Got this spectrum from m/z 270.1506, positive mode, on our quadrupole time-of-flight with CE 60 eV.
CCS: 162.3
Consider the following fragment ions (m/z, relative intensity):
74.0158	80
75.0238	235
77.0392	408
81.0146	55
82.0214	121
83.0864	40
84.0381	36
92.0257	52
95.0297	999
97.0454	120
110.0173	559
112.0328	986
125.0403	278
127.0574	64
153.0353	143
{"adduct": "[M+H]+", "neutral_mass": "269.1427", "formula": "C14H20FNO3", "precursor_ion": "C14H21FNO3+", "fragments": "112.0328 C6H5FO+; 110.0173 C6H3FO+; 95.0297 C6H4F+", "smiles": "C(=O)(NC(C)(C)C(C)(C)O)c1ccc(F)c(OC)c1", "name": "4-fluoro-N-(3-hydroxy-2,3-dimethylbutan-2-yl)-3-methoxybenzamide"}
